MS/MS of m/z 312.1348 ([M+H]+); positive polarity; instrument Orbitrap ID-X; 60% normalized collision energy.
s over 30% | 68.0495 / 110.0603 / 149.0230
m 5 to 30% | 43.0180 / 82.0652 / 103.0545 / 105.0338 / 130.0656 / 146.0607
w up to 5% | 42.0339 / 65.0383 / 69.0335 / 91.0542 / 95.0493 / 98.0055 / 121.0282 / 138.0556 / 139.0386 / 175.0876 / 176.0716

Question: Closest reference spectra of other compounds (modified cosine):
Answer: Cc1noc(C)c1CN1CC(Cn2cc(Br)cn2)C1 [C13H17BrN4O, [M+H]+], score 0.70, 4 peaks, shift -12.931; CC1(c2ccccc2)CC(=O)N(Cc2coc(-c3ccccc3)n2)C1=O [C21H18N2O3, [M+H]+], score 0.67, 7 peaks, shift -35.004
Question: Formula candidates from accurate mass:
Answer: C8H19FN7O3P (+1.4 ppm), C17H17N3O3 (+1.7 ppm), C14H24ClF2NS (-3.5 ppm); 17 CHNOPSFCl formulas within 5 ppm
Question: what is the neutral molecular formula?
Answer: C17H17N3O3
Question: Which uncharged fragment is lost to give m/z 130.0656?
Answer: C8H10N2O3
Question: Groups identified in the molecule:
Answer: amide; benzene ring
Question: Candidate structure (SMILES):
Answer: c1(CNC(=O)Cc2c(C)noc2C)cc(-c2ccccc2)on1
